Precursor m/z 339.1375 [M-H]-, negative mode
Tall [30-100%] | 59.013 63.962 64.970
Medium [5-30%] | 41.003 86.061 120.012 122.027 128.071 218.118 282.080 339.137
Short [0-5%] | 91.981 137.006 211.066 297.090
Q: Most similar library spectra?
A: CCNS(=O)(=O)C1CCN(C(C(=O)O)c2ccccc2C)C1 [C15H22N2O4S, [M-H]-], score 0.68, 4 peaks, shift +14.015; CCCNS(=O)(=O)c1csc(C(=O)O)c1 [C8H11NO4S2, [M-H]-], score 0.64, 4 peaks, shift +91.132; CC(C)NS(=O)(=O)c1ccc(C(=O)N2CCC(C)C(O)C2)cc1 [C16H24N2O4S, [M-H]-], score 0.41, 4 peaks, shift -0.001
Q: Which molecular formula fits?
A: C16H24N2O4S
Q: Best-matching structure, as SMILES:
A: CCCNS(=O)(=O)c1ccc(CCC(=O)N2CCOCC2)cc1
Q: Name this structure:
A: 4-(3-Morpholin-4-yl-3-oxo-propyl)-N-propyl-benzenesulfonamide
Q: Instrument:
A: Orbitrap ID-X
Q: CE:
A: 60% (normalized)
